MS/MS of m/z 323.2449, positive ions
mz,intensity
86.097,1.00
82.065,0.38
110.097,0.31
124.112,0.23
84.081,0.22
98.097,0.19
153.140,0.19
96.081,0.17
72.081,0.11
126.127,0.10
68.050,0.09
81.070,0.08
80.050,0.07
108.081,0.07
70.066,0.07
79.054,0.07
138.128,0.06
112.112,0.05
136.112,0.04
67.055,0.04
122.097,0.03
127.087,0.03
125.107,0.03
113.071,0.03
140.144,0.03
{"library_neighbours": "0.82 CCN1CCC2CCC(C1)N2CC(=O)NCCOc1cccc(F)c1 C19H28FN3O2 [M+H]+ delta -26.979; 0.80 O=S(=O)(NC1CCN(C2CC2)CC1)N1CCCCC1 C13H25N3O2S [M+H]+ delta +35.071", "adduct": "[M+H]+", "neutral_mass": "322.2369", "formula": "C17H30N4O2", "fragments": "124.112 C8H14N+, 110.097 C7H12N+, 86.097 C5H12N+, 84.081 C5H10N+, 82.065 C5H8N+", "smiles": "CC(C(=O)NC(=O)NC1CC1)N1CCC2CCC(C1)N2C(C)C", "instrument": "Bruker timsTOF Pro 2", "collision_energy": "60 eV", "ccs": "175.6"}
